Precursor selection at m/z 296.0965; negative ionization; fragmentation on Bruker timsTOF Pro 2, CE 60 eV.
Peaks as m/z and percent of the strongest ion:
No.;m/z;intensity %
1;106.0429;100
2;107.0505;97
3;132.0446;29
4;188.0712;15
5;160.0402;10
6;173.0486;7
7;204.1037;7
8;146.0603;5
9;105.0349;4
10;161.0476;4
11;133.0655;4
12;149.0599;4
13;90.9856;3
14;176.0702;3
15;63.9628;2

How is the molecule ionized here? [M-H]-
Mass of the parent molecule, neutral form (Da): 297.1035
Interpreted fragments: 132.0446 C8H6NO-; 107.0505 C7H7O-; 106.0429 C7H6O-
Empirical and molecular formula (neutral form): C14H19NO4S
Which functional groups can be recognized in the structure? amide; phenol; benzene ring
Resolved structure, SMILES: Cc1ccc(C(=O)N2CCS(=O)(=O)C(C)(C)C2)cc1O
